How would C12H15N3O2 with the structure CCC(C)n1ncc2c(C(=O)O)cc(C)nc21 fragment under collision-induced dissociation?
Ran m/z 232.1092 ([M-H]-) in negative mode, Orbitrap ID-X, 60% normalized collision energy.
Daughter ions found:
| m/z | rel. int. |
|---|---|
| 93.0090 | 6 |
| 116.0250 | 68 |
| 120.0199 | 25 |
| 120.0814 | 4 |
| 130.0407 | 4 |
| 131.0486 | 100 |
| 131.0609 | 47 |
| 132.0567 | 8 |
| 132.0689 | 46 |
| 134.0356 | 24 |
| 146.0846 | 10 |
| 147.0435 | 4 |
| 148.0150 | 4 |
| 162.0304 | 3 |
| 188.1190 | 12 |
